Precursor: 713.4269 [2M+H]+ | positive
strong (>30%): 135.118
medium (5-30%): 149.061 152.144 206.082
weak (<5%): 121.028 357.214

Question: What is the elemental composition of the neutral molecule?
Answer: C21H28N2O3
Question: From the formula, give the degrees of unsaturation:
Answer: 9
Question: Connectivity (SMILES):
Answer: CCOc1ccc(C(=O)NCC(=O)NC23CC4CC(CC(C4)C2)C3)cc1
Question: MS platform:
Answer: Bruker timsTOF Pro 2
Question: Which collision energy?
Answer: 60 eV
Question: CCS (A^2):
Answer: 281.0
